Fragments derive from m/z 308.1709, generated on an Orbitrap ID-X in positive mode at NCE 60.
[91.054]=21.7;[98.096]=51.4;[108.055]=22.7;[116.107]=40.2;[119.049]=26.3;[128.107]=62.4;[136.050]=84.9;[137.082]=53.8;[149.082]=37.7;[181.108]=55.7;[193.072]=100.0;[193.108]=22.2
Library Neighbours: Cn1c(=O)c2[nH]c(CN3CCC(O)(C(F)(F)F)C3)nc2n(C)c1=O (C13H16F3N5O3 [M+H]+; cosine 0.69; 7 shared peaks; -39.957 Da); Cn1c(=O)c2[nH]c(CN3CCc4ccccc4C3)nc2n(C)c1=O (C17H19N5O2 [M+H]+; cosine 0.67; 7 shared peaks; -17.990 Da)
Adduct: [M+H]+
Candidate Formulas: C13H25NO7 (+1.7 ppm), C12H23F2N5S (-2.0 ppm), C14H21N5O3 (-2.7 ppm), C14H24ClF2N3 (+3.1 ppm); 7 CHNOPSFCl formulas within 5 ppm
Formula: C14H21N5O3
Fragments: 193.108 C9H13N4O+, 193.072 C8H9N4O2+, 181.108 C8H13N4O+, 149.082 C7H9N4+, 137.082 C6H9N4+, 136.050 C6H6N3O+, 108.055 C5H6N3+
Groups: amide; morpholine; pyrimidine
Smiles: CCCC(=O)NCC(=O)Nc1cnc(N2CCOCC2)nc1
